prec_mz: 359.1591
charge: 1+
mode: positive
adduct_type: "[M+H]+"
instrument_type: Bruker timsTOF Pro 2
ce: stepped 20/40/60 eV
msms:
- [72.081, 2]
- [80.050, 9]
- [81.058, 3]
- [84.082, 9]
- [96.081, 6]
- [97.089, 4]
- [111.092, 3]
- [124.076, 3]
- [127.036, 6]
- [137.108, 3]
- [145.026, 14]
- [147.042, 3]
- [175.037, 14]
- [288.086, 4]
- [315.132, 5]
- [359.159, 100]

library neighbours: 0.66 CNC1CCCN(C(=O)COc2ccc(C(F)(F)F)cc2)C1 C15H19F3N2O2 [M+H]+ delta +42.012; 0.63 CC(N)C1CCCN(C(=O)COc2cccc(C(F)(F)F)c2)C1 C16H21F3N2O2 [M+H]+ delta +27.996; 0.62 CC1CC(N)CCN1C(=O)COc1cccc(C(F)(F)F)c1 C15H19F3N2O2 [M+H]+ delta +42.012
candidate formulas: C22H27ClS (-1.0 ppm), C12H27N2O8P (+3.7 ppm), C17H21F3N2O3 (+3.9 ppm), C15H29F2O3PS (-6.9 ppm); 74 CHNOPSFCl formulas within 10 ppm
formula: C17H21F3N2O3
smiles: O=C(COc1cccc(C(F)(F)F)c1)N1CC(O)C(N2CCCC2)C1
